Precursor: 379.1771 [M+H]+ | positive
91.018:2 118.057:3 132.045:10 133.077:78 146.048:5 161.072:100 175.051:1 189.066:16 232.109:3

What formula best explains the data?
C21H22N4O3
Annotated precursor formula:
C21H23N4O3+
Key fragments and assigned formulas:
189.066 C10H9N2O2+; 161.072 C9H9N2O+; 146.048 C8H6N2O+; 133.077 C8H9N2+; 132.045 C8H6NO+
Resolved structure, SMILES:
CC1CC(NC(=O)c2ccc3oc(N(C)C)nc3c2)C(=O)N1c1ccccc1
Instrument:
Bruker timsTOF Pro 2
Energy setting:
60 eV
Collision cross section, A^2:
198.8
